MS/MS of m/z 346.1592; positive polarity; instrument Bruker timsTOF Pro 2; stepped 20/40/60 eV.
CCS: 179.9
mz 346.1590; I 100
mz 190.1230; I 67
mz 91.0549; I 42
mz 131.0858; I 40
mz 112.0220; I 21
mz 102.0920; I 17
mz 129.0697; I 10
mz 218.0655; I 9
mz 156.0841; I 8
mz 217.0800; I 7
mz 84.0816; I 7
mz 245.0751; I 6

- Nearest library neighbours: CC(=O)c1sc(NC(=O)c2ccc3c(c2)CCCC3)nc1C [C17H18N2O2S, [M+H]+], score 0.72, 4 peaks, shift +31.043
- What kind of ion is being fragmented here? [M+H]+
- Formula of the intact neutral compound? C18H23N3O2S
- Give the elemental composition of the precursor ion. C18H24N3O2S+
- Fragment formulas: 190.1230 C12H16NO+, 131.0858 C10H11+, 112.0220 C5H6NS+, 102.0920 C5H12NO+, 91.0549 C7H7+
- Diagnostic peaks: 91.0549 = benzyl/tropylium, 84.0816 = tetrahydropyridinium (piperidine type)
- Predicted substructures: amide, alcohol, tertiary amine, benzene ring, piperidine, thiazole
- SMILES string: CCc1ncsc1NC(=O)C(c1ccccc1)N1CCC(O)CC1
- Annotated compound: N-(4-ethyl-1,3-thiazol-5-yl)-2-(4-hydroxypiperidin-1-yl)-2-phenylacetamide
